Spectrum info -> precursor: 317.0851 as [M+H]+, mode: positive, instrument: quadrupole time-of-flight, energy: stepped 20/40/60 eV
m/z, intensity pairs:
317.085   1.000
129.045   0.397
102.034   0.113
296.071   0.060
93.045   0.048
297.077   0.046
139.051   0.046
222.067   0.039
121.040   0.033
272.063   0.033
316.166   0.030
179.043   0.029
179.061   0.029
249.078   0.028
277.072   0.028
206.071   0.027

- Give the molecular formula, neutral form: C15H10F2N4O2
- So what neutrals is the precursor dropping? FH (hydrogen fluoride) to 297.077, CH3NO (formamide (or NH3 + CO)) to 272.063
- Identify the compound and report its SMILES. NC(=O)c1cncc(Oc2nc(C(F)F)nc3ccccc23)c1
